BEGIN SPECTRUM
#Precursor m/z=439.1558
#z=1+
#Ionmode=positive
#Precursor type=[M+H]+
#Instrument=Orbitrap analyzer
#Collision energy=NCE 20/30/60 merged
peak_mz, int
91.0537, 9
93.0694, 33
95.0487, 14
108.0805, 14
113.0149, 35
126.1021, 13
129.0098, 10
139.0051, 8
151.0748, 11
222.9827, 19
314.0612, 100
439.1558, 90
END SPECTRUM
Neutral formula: C20H27ClN4O3S. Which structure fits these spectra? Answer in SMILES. COc1ccc(Cl)cc1S(=O)(=O)N1C2CCC1CC(n1cc(C(C)(C)C)nn1)C2.
